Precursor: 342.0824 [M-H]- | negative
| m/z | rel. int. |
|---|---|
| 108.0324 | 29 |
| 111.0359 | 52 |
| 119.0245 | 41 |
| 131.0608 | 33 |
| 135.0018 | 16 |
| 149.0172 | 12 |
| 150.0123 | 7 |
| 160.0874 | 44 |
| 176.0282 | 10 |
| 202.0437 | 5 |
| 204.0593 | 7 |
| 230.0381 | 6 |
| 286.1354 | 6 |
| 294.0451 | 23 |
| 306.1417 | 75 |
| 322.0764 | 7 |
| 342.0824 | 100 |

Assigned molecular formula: C16H14FN5OS
Structure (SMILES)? C1CCN(c2ncnc3sccc23)C1C(=O)Nc1ccncc1F
MS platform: Orbitrap ID-X
Energy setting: stepped or merged NCE 20/30/60
